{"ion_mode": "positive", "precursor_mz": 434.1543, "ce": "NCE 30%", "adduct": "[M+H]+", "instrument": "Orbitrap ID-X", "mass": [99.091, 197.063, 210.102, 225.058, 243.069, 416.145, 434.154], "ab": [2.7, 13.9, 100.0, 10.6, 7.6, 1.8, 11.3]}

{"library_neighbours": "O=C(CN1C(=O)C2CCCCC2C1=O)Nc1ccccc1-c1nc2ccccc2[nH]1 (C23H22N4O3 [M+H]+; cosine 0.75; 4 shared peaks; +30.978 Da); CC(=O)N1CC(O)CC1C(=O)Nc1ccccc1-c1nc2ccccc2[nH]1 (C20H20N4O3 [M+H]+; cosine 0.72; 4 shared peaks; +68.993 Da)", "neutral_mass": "433.1460", "formula": "C24H23N3O3S", "fragments": "225.058 C11H13O3S+, 210.102 C13H12N3+, 197.063 C10H13O2S+", "smiles": "c1cc(C)ccc1S(=O)(=O)CCCC(=O)Nc1ccccc1-c1nc2ccccc2[nH]1"}
